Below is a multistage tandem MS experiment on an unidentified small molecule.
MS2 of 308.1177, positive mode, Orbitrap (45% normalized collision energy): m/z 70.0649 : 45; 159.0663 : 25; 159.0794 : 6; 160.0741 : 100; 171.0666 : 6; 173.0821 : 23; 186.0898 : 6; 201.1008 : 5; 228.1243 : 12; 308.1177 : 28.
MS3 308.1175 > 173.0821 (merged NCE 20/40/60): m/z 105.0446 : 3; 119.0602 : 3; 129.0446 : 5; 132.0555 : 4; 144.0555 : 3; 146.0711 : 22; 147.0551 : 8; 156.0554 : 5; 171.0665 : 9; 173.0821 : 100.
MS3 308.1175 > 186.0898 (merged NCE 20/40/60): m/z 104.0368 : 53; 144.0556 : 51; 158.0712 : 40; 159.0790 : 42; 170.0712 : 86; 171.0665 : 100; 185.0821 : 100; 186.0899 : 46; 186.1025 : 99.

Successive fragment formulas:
C13H18N5O2S+ -(C4H9NO2S)-> C9H9N4+
C13H18N5O2S+ -(C3H8NO2S)-> C10H10N4+
1. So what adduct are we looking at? [M+H]+
2. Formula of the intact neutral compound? C13H17N5O2S
3. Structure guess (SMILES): CN(C1CCN(c2ncnc3ncccc23)C1)S(C)(=O)=O
